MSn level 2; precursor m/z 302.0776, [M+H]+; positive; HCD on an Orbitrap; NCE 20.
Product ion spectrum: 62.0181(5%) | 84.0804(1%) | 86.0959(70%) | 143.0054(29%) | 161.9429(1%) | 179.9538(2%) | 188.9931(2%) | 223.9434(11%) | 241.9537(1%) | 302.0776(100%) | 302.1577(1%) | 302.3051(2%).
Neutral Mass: 301.0703
Formula: C14H17ClFNOS
Precursor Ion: C14H18ClFNOS+
Rdbe: 6
Name: 1-{[(2-chloro-6-fluorobenzyl)sulfanyl]acetyl}piperidine
Smiles: O=C(CSCc1c(F)cccc1Cl)N1CCCCC1
